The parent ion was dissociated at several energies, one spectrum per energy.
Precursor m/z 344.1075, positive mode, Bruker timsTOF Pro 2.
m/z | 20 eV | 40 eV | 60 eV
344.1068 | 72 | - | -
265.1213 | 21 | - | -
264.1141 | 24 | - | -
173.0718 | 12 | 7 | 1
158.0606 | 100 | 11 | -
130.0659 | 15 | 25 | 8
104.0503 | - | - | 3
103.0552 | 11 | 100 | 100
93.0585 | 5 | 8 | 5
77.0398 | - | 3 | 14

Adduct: [M+H]+
Formula: C17H17N3O3S
Smiles: CS(=O)(=O)N(Cc1ccccn1)Cc1coc(-c2ccccc2)n1
